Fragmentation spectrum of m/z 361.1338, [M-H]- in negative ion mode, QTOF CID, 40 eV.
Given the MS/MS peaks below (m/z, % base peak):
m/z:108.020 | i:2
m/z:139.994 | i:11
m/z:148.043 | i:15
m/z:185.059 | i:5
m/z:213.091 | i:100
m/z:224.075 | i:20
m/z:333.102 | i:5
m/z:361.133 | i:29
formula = C17H22N4O3S
smiles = C1CCCCN1S(=O)(=O)c1ccc(C(=O)Nc2ccnn2CC)cc1
